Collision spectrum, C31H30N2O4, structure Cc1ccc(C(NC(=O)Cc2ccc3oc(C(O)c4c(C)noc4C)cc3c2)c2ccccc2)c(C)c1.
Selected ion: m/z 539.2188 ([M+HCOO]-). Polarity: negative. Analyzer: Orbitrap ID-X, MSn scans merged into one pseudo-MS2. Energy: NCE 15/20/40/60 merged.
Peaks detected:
mass:44.9977, int:40; mass:137.0476, int:9; mass:195.0683, int:8, annotation:C13H9NO-; mass:223.0621, int:6; mass:256.0965, int:8, annotation:C15H14NO3-; mass:493.2112, int:100, annotation:C31H29N2O4-
